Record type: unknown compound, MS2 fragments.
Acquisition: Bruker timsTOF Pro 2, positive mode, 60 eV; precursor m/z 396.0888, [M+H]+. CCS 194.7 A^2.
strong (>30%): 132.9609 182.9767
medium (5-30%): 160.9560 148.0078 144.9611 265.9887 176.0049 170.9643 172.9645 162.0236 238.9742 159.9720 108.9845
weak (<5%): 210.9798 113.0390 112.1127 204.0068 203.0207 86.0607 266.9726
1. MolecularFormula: C18H19Cl2N3O3
2. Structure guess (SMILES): CC1COC(C)(C)CN1C(=O)c1ccc(Oc2cccc(Cl)c2Cl)nn1
